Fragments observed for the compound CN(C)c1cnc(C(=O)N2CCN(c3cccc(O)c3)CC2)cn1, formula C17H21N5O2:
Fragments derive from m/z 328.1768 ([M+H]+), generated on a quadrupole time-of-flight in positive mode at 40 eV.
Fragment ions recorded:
**> 30 %** 95.061	122.072	150.067
**5–30 %** 80.037
CCS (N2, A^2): 181.9
